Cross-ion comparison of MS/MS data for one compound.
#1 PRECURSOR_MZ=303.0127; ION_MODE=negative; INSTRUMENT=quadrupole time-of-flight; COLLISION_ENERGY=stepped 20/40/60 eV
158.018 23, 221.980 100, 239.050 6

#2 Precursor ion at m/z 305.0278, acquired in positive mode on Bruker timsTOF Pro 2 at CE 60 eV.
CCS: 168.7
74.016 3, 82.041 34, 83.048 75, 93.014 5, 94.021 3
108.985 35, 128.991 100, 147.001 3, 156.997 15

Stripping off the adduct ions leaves 304.0200 from 303.0127 as [M-H]-, 304.0205 from 305.0278 as [M+H]+.
Formula	C10H10ClFN4O2S
Fragments	from the [M+H]+ precursor, 128.991 C6H3ClF+; 94.021 C6H3F+; 93.014 C6H2F+
Smiles	CN(Cc1nnc[nH]1)S(=O)(=O)c1cc(F)cc(Cl)c1
Name	3-chloro-5-fluoro-N-methyl-N-[(4H-1,2,4-triazol-3-yl)methyl]benzene-1-sulfonamide
